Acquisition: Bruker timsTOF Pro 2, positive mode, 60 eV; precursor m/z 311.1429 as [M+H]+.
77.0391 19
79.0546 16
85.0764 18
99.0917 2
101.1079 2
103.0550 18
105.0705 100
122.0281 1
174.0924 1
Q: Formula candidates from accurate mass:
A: C15H22N2O3S (+1.6 ppm), C13H24FO5P (+3.5 ppm), C11H21F2N4O2P (-4.5 ppm), C13H21F3N2OS (+9.5 ppm); 37 CHNOPSFCl formulas within 10 ppm
Q: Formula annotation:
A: C15H22N2O3S
Q: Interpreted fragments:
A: 105.0705 C8H9+, 103.0550 C8H7+, 79.0546 C6H7+, 77.0391 C6H5+
Q: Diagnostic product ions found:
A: 77.0391 = phenyl
Q: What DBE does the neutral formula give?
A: 6
Q: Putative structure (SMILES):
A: Cc1cccc(CC(=O)N2CCN(S(C)(=O)=O)C(C)C2)c1
